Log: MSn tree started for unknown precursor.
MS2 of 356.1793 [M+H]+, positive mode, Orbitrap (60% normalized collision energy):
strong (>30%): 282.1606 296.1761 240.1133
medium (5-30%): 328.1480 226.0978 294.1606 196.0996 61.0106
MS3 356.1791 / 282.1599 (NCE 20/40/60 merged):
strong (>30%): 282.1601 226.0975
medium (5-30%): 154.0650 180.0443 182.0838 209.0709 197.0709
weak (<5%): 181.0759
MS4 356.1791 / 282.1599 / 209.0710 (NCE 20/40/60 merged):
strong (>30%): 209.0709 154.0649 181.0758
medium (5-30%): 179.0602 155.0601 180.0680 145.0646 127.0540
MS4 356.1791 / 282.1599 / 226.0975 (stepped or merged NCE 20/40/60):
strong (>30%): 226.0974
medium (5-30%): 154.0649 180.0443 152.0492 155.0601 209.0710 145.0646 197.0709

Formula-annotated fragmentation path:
C20H26N3OS+, minus C3H6S gives C17H20N3O+, minus C4H11N gives C13H9N2O+
C20H26N3OS+, minus C3H6S gives C17H20N3O+, minus C4H8 gives C13H12N3O+
FORMULA	C20H25N3OS
SMILES	CCC(C)NC(=O)c1ccc(-c2ccc(N3CCSCC3)nc2)cc1
NAME	N-(BUTAN-2-YL)-4-[6-(THIOMORPHOLIN-4-YL)PYRIDIN-3-YL]BENZAMIDE
